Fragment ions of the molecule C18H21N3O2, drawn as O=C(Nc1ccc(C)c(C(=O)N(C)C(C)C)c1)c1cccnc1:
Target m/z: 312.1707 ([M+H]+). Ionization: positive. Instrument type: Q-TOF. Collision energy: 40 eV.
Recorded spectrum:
large, over 30% at m/z 106.029 [C6H4NO+] / 211.087 [C13H11N2O+] / 239.082 [C14H11N2O2+].
medium, 5 to 30% at m/z 78.035 [C5H4N+] / 79.055 / 107.050 / 183.092 [C12H11N2+] / 184.076 / 213.102 [C13H13N2O+] / 252.114 [C15H14N3O+].
small, up to 5% at m/z 77.040 [C6H5+] / 132.045 [C8H6NO+] / 166.066 / 168.069 [C11H8N2+] / 193.077 [C13H9N2+] / 196.076 [C13H10NO+].
